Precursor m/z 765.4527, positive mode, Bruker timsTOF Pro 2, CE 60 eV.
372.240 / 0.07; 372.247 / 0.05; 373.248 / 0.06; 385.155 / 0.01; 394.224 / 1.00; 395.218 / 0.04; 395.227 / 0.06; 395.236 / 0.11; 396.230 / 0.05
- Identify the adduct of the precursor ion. [2M+Na]+
- Mass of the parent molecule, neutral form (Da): 371.2321
- Deduce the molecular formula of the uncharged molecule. C20H29N5O2
- Best-matching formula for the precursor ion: C40H58N10NaO4+
